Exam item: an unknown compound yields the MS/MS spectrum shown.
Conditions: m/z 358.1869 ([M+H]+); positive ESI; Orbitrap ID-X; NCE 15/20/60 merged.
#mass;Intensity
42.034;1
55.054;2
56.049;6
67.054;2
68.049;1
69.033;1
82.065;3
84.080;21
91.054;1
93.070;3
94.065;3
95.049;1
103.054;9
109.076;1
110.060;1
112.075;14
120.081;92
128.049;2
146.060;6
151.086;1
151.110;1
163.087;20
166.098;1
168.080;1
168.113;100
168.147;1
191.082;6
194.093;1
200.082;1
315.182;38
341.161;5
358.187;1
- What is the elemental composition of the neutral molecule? C18H23N5O3
- Substructures: amide, urea, benzene ring, piperidine
- Structure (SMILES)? Cc1noc(C2CCN(C(=O)C(Cc3ccccc3)NC(N)=O)CC2)n1
